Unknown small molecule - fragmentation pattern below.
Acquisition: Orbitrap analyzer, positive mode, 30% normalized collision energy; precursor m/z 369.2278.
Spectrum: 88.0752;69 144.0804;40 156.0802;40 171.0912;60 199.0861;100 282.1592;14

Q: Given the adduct [M+H]+, what is the neutral mass? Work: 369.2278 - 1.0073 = 368.2205 Da.
Candidate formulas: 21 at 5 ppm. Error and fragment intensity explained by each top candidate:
C16H29ClN8 +0.4 ppm, 48%
C11H26F2N10O2 -0.8 ppm, 57%
C21H28N4O2 -1.9 ppm, 100%
C14H25FN10O +2.3 ppm, 69%
C14H28N10S -3.8 ppm, 43%
The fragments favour C21H28N4O2 (-1.9 ppm; RDBE 10).
So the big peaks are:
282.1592 C17H20N3O+, loss of morpholine (C4H9NO)
171.0912 C11H11N2+, loss of C10H18N2O2
156.0802 C11H10N+, loss of C10H19N3O2
144.0804 C10H10N+, loss of C11H19N3O2
88.0752 C4H10NO+, loss of C17H19N3O
Candidate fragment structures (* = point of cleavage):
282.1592 *C(CNc1oc(C(C)(C)C)nc1C#N)c1ccc(C)cc1
88.0752 *N1CCOCC1
ID: Cc1ccc(C(CNc2oc(C(C)(C)C)nc2C#N)N2CCOCC2)cc1  FORMULA: C21H28N4O2
